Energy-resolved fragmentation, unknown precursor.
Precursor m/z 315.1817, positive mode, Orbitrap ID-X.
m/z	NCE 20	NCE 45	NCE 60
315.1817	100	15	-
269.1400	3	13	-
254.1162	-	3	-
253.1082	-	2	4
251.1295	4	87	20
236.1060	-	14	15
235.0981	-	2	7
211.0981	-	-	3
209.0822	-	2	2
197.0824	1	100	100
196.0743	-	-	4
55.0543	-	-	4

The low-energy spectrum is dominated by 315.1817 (C17H23N4O2+), the high-energy spectrum by 197.0824 (C11H9N4+).
ADDUCT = [M+H]+
FRAGMENTS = 269.1400 C15H17N4O+, 251.1295 C15H15N4+, 197.0824 C11H9N4+
FORMULA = C17H22N4O2
SMILES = CCOCc1nc2c(N)nc3ccccc3c2n1CC(C)(C)O
